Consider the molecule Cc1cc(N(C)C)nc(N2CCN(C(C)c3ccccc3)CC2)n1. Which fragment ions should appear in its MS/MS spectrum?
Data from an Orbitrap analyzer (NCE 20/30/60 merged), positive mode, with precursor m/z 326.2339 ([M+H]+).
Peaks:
FAINT (≤ 5 %): [70.0650 [C4H8N+], 103.0542 [C8H7+], 165.1136 [C8H13N4+], 205.1449 [C11H17N4+]]
MODERATE (5–30 %): [79.0541 [C6H7+], 153.1134 [C7H13N4+], 220.1558 [C11H18N5+]]
INTENSE (> 30 %): [105.0698 [C8H9+], 179.1292 [C9H15N4+], 222.1714 [C11H20N5+], 326.2339 [C19H28N5+]]
